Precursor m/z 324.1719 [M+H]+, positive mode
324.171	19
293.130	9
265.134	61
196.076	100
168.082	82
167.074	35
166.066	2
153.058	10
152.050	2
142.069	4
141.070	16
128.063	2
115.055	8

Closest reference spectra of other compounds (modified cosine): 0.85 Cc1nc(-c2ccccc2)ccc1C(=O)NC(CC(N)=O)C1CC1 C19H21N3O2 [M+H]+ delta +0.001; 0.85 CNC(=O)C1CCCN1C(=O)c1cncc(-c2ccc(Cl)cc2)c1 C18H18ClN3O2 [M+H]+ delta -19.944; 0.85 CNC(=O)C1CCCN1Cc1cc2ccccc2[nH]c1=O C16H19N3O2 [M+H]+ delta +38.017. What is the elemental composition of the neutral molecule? C19H21N3O2. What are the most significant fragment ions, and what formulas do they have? 265.134 C17H17N2O+, 196.076 C13H10NO+, 168.082 C12H10N+, 167.074 C12H9N+, 153.058 C11H7N+. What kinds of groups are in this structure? amide; benzene ring; pyridine; pyrrolidine. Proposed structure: N1(C(=O)c2cncc(-c3ccc(C)cc3)c2)CCCC1C(=O)NC. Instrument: Bruker timsTOF Pro 2. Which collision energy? stepped 20/40/60 eV. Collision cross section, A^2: 185.1.
